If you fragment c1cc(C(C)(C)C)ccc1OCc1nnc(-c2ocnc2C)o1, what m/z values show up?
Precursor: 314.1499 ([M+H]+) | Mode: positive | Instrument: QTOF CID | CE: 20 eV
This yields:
108.0451; 6 | 110.0242; 20 | 132.0449; 15 | 164.0457; 100 | 165.0532; 55 | 188.1075; 19 | 258.0878; 43 | 314.1505; 78
